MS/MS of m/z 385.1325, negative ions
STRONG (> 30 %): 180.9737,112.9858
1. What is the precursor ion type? [M-H]-
2. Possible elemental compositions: C21H23ClN2O3 (+0.1 ppm), C16H24Cl2N6O (+2.4 ppm), C15H18N10OS (+3.1 ppm), C15H27FO8S (-3.3 ppm); 57 CHNOPSFCl formulas within 5 ppm
3. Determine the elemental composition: C21H23ClN2O3
4. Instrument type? Orbitrap ID-X
5. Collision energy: NCE 20
